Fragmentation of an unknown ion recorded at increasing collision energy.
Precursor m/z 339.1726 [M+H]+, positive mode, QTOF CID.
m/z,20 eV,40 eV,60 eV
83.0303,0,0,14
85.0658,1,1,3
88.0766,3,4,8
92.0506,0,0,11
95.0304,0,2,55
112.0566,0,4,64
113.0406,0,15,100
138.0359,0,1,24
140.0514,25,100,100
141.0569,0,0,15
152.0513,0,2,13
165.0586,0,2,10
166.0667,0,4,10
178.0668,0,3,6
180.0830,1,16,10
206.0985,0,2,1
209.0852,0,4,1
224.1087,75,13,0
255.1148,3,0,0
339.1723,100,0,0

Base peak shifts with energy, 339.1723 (C17H24FN2O4+) first, then 113.0406 (C6H6FO+) at the top of the ramp.
Formula	C17H23FN2O4
Smiles	O=C(CNc1cc(F)ccc1OCC1CCCO1)N1CCOCC1
